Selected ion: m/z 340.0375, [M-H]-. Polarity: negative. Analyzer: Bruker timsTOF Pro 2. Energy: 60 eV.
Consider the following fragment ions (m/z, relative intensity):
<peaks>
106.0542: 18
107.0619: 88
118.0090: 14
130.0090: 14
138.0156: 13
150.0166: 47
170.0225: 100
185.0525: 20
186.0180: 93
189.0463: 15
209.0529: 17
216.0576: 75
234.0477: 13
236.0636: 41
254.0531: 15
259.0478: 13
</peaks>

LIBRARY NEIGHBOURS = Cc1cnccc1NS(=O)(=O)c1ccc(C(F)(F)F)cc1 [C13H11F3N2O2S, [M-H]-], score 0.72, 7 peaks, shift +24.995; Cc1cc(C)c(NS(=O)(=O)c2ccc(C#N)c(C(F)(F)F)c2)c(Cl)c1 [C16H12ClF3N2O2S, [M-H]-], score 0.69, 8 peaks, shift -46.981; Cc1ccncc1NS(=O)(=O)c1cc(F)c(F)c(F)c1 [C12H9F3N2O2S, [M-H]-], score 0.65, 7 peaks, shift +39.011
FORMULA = C14H10F3N3O2S
FRAGMENTS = 170.0225 C8H3F3N-; 150.0166 C8H2F2N-; 107.0619 C6H7N2-
SMILES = Cc1cnccc1NS(=O)(=O)c1ccc(C#N)c(C(F)(F)F)c1
